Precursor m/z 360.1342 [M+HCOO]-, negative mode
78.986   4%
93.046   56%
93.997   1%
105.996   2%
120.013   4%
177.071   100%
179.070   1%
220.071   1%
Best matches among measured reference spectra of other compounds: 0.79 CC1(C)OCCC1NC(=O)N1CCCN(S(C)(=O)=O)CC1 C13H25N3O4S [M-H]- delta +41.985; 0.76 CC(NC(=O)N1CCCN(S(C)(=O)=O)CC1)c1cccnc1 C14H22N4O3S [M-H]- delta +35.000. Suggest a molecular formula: C12H21N5O3S. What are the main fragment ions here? 177.071 C6H13N2O2S-; 93.046 C5H5N2-; 78.986 CH3O2S-. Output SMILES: CC(NC(=O)N1CCCN(S(C)(=O)=O)CC1)c1cn[nH]c1. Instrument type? Bruker timsTOF Pro 2. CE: 40 eV. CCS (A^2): 177.8.
